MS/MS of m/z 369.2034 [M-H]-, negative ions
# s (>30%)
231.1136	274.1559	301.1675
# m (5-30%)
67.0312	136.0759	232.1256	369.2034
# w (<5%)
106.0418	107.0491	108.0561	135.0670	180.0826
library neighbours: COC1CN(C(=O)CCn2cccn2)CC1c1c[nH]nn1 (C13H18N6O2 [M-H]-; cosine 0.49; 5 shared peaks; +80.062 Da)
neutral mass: 370.2117
candidate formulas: C19H26N6O2 (-2.8 ppm), C16H35O7P (-3.7 ppm), C14H29F3N6S (-5.3 ppm); 49 CHNOPSFCl formulas within 10 ppm
formula: C19H26N6O2
smiles: CC(C)c1cc(C(=O)N2CCC(N(C)Cc3nccc(N)n3)C2)cc(O)n1
instrument: Bruker timsTOF Pro 2
collision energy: 40 eV
ccs: 186.7
